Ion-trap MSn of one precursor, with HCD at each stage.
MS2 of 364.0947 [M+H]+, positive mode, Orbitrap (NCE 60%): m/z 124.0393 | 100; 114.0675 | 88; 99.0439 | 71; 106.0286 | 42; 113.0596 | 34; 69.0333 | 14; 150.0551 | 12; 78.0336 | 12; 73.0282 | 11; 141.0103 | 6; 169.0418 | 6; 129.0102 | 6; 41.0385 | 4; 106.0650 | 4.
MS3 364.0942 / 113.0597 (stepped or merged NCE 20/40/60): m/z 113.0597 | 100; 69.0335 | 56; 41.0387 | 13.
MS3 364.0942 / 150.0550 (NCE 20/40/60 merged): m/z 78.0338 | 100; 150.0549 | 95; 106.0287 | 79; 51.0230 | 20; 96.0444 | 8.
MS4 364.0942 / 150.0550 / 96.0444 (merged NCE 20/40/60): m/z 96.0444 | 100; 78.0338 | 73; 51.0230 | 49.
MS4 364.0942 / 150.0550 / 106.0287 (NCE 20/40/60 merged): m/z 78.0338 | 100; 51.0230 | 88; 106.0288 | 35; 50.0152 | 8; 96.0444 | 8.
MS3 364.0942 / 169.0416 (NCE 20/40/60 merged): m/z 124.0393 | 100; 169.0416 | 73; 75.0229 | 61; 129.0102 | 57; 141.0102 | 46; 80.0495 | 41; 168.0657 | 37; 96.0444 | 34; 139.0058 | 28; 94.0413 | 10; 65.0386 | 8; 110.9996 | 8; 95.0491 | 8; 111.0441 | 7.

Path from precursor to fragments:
C18H19ClNO5+, minus C12H10ClNO3 gives C6H9O2+
C18H19ClNO5+, minus C10H11ClO3 gives C8H8NO2+, minus C3H2O gives C5H6NO+
C18H19ClNO5+, minus C10H11ClO3 gives C8H8NO2+, minus C2H4O gives C6H4NO+
C18H19ClNO5+, minus C9H9NO4 gives C9H10ClO+
- What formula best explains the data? C18H18ClNO5
- What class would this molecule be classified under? Benzenoids > Benzene and substituted derivatives > Phenoxyacetic acid derivatives
- Give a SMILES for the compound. CC(C)(Oc1ccc(Cl)cc1)C(=O)OCCOC(=O)c1cccnc1
- Molecule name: Etofibrate
